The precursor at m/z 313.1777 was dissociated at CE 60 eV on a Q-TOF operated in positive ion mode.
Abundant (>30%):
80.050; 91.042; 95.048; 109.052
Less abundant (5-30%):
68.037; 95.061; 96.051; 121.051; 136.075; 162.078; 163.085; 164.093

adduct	[M+H]+
fragments	95.061 C5H7N2+; 91.042 C6H5N+; 80.050 C5H6N+
formula	C16H20N6O
smiles	CCCOc1cc(CNc2c(C)c(C)nc3ncnn23)ccn1
name	5,6-dimethyl-N-[(2-propoxypyridin-4-yl)methyl]-[1,2,4]triazolo[1,5-a]pyrimidin-7-amine
